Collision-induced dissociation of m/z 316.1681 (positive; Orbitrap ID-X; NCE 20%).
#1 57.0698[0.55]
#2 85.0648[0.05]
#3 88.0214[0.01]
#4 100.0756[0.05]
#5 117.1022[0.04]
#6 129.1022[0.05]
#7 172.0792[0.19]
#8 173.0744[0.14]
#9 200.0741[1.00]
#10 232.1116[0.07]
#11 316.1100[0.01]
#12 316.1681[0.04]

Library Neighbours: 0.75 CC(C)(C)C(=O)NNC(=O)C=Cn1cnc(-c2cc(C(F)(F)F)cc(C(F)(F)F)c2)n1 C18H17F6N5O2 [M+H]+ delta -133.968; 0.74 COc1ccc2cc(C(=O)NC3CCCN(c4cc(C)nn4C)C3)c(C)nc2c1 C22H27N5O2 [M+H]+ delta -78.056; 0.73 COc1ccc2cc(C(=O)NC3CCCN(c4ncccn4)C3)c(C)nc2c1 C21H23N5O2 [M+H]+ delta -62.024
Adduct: [M+H]+
Neutral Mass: 315.1617
Candidate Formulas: C17H21F4N (-0.6 ppm), C14H25N3O3S (-2.7 ppm), C14H22FN3O4 (+4.4 ppm), C22H21NO (-4.7 ppm); 17 CHNOPSFCl formulas within 5 ppm
Formula: C14H25N3O3S
Groups: amide; thioether
Smiles: CC(=O)NCCCNC(=O)C1CSCN1C(=O)C(C)(C)C
